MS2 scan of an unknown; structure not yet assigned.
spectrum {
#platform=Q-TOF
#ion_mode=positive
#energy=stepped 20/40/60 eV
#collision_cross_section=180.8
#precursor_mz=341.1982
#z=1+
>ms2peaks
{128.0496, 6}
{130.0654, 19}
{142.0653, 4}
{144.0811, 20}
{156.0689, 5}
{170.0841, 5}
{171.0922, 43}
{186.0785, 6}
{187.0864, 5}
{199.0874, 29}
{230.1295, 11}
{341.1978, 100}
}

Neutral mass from [M+H]+: 341.1982 - 1.0073 = 340.1909 Da.
Q: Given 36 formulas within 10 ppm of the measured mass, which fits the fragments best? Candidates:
C12H24N10S +0.9 ppm, 70%
C19H24N4O2 +2.9 ppm, 100%
C12H21FN10O +7.5 ppm, 81%
C14H22F2N8 -7.7 ppm, 70%
C24H24N2 -8.9 ppm, 67%
Chosen: C19H24N4O2. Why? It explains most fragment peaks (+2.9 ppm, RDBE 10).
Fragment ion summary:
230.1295 C13H16N3O+, loss of C6H9NO
199.0874 C12H11N2O+, loss of C7H14N2O
186.0785 C11H10N2O+, loss of C8H15N2O
171.0922 C11H11N2+, loss of C8H14N2O2
156.0689 C10H8N2+, loss of C9H17N2O2
130.0654 C9H8N+, loss of C10H17N3O2
128.0496 C9H6N+, loss of C10H19N3O2
Substructures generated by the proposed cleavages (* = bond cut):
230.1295 *N(C)C(=O)c1cc(N(C)C)nc2ccccc12
199.0874 *C(=O)c1cc(N(C)C)nc2ccccc12
171.0922 *c1cc(N(C)C)nc2ccccc12
130.0654 *c1cc(*)c2ccccc2n1
The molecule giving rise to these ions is C1CC(N(C)C(=O)c2cc(N(C)C)nc3ccccc23)CN(C)C1=O (C19H24N4O2).
